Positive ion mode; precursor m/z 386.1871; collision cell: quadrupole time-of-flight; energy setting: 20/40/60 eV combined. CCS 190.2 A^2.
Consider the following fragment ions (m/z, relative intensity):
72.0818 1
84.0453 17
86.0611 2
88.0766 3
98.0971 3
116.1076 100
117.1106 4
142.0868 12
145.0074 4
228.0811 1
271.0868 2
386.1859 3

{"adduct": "[M+H]+", "neutral_mass": "385.1784", "precursor_ion": "C16H28N5O4S+", "formula": "C16H27N5O4S", "rdbe": "6", "groups": "sulfonamide, urea, piperidine, pyrazole", "smiles": "C(=O)(NC1CCN(S(=O)(=O)c2cnn(C)c2)CC1)N1CCCOCC1C"}
